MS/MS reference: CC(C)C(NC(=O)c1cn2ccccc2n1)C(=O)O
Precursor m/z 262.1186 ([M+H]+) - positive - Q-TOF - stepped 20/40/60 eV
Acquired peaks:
145.041:100  216.115:71  117.046:35  90.035:22  262.119:16  163.051:8  198.103:4  144.057:3
Collision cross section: 163.3
